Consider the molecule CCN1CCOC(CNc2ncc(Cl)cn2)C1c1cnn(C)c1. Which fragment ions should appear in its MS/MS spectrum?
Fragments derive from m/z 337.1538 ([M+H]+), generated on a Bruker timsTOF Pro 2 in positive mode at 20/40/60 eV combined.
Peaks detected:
72.0814 (18)
95.0608 (12)
109.0764 (16)
125.0712 (34)
142.0169 (30)
196.1447 (100)
208.1447 (27)
292.0959 (5)
CCS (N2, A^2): 180.3
